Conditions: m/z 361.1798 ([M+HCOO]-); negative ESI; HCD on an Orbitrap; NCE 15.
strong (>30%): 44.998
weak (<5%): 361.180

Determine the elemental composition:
C15H28N2O3S
What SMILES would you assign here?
CC(C)CS(=O)(=O)C1CCN(C(=O)NC2CCCC2)CC1
